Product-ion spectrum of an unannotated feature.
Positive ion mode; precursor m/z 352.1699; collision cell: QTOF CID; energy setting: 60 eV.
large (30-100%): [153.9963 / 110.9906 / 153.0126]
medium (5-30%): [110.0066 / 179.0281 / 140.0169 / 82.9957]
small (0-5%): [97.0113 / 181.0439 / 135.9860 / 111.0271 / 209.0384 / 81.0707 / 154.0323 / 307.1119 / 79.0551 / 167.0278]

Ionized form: [M+H]+. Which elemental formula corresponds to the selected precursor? C17H26N3O3S+. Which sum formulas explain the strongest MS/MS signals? 153.9963 C6H4NO2S+; 153.0126 C6H5N2OS+; 110.9906 C5H3OS+. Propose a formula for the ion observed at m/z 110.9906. C5H3OS+. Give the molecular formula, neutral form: C17H25N3O3S. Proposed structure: CN(C)CC1COC2(CCCC2)CN1C(=O)c1ccc(C(N)=O)s1.
